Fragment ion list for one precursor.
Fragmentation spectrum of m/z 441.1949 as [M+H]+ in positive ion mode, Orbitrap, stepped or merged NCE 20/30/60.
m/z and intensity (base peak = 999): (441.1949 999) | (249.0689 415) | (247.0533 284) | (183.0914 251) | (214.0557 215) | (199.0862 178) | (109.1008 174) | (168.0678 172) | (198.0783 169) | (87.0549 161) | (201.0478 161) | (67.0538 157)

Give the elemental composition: C23H28N4O3S. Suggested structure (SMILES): Cc1ccc(N2CN(CC(=O)NCCC3=CCCCC3)S(=O)(=O)c3cccnc32)cc1.
